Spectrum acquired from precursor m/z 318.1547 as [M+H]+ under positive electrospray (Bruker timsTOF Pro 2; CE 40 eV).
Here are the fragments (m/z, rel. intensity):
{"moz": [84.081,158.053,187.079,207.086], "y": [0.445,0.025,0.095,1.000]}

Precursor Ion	C13H19F3N5O+
Fragments	207.086 C7H10F3N4+; 187.079 C7H9F2N4+; 84.081 C5H10N+
Formula	C13H18F3N5O
Name	3-{[4-(dimethylamino)-6-(trifluoromethyl)pyrimidin-2-yl]amino}azepan-2-one
Smiles	CN(C)c1cc(C(F)(F)F)nc(NC2CCCCNC2=O)n1
